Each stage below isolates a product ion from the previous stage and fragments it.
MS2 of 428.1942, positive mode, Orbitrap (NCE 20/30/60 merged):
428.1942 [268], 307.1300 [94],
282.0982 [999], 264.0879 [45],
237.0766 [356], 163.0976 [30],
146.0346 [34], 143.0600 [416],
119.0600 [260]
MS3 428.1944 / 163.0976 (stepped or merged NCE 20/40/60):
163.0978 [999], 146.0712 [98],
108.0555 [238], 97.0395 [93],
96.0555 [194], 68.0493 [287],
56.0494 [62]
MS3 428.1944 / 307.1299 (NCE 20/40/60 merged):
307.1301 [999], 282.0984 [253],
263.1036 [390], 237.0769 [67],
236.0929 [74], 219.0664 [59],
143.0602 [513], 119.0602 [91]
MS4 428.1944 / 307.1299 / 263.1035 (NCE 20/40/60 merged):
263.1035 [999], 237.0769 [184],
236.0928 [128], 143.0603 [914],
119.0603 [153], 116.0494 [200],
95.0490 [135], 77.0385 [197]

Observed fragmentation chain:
C22H22N9O+, minus C14H11N5O gives C8H11N4+
C22H22N9O+, minus C6H7N3 gives C16H15N6O+, minus C2H4O gives C14H11N6+
1. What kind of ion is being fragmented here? [M+H]+
2. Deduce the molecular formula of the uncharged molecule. C22H21N9O
3. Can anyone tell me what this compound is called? N-PHENYL-6-{4-[4-(PYRIMIDIN-2-YL)PIPERAZINE-1-CARBONYL]-1H-IMIDAZOL-1-YL}PYRIMIDIN-4-AMINE
4. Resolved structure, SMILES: O=C(c1cn(-c2cc(Nc3ccccc3)ncn2)cn1)N1CCN(c2ncccn2)CC1
